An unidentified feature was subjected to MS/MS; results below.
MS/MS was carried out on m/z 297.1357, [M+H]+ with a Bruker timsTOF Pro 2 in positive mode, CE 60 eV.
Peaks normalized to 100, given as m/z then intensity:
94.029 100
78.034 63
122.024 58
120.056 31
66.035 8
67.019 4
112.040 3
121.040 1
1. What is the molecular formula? C16H16N4O2
2. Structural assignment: CC(C)COc1ncccc1-c1nc(-c2ccccn2)no1
